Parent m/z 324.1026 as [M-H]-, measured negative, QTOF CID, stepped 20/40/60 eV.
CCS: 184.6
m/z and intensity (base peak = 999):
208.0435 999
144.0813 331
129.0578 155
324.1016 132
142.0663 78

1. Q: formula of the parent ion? C14H18N3O4S-
2. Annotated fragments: 208.0435 C10H10NO2S-, 144.0813 C10H10N-, 142.0663 C10H8N-
3. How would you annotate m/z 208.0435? C10H10NO2S-
4. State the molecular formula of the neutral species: C14H19N3O4S
5. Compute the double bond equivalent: 7
6. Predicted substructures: amide; alcohol; sulfonamide; benzene ring; indole
7. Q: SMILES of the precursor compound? CNC(=O)C(CO)NS(=O)(=O)c1c(C)n(C)c2ccccc12
8. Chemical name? 2-(1,2-dimethyl-1H-indole-3-sulfonamido)-3-hydroxy-N-methylpropanamide
